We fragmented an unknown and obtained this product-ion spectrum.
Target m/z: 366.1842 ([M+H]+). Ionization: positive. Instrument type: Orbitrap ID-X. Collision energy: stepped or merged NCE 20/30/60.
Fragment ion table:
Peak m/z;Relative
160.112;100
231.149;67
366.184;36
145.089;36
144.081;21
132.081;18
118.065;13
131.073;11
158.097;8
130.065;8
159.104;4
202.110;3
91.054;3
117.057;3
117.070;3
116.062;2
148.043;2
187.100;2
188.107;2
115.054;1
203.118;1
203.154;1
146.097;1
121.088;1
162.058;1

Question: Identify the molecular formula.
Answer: C18H27N3O3S
Question: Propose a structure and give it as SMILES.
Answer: CN(C)c1ccc(C2(C(=O)NCCN3CCS(=O)(=O)CC3)CC2)cc1
